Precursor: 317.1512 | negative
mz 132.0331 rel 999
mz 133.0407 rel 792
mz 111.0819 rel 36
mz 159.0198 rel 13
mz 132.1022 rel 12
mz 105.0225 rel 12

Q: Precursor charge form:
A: [M-H]-
Q: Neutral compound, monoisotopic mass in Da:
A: 318.1580
Q: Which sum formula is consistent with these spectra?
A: C17H22N2O4
Q: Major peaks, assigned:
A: 133.0407 C7H5N2O-; 132.0331 C7H4N2O-; 111.0819 C7H11O-
Q: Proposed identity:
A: 3-[(5-cyano-2-ethoxyphenyl)carbamoyl]-2,2-diethylpropanoic acid
Q: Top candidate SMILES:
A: CCOc1ccc(C#N)cc1NC(=O)CC(CC)(CC)C(=O)O
Q: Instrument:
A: Bruker timsTOF Pro 2
Q: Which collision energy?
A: 40 eV
Q: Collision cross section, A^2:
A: 175.3
